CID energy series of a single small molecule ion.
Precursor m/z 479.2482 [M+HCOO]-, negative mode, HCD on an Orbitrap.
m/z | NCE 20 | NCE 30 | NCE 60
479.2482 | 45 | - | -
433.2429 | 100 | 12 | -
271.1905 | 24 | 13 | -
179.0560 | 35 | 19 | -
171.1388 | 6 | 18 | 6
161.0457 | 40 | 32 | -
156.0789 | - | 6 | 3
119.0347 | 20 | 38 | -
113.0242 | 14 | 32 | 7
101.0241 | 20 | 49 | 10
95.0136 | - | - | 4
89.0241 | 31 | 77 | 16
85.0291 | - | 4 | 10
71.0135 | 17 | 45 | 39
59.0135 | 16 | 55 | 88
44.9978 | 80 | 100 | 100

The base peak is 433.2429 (C21H37O9-) when the collision energy is low and 44.9978 (CHO2-) when it is high.
Q: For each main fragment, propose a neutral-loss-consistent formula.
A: 433.2429 C21H37O9-; 271.1905 C15H27O4-; 179.0560 C6H11O6-; 171.1388 C10H19O2-; 161.0457 C6H9O5-; 119.0347 C4H7O4-; 113.0242 C5H5O3-; 101.0241 C4H5O3-
Q: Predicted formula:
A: C21H38O9
Q: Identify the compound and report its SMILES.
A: CC(C)CCC1(O)C(=O)C(C)(C)C(OC2OC(CO)C(O)C(O)C2O)C(C)(C)C1O
